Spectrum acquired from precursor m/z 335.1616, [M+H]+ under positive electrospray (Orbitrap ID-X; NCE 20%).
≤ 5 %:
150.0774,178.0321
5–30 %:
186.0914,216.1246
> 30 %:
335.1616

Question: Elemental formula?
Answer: C18H18N6O
Question: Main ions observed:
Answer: 216.1246 C11H14N5+, 186.0914 C12H12NO+, 150.0774 C6H8N5+
Question: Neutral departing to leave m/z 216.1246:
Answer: C7H5NO
Question: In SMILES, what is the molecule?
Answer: Cc1nnc2c(N3CCCC(c4nc5ccccc5o4)C3)nccn12
